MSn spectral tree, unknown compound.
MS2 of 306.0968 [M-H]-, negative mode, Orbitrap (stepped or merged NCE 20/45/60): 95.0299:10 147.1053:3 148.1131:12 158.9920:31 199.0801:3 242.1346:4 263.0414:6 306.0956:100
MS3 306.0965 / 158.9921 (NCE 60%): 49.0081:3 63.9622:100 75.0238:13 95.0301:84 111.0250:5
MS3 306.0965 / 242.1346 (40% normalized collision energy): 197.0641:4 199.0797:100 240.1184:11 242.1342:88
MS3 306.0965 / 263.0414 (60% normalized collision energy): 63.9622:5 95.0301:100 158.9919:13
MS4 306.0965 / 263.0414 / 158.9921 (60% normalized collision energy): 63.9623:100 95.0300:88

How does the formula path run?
C16H17FNO2S-, minus C10H13N gives C6H4FO2S-
Q: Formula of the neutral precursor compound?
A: C16H18FNO2S
Q: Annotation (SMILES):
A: CCCCc1ccc(NS(=O)(=O)c2ccc(F)cc2)cc1
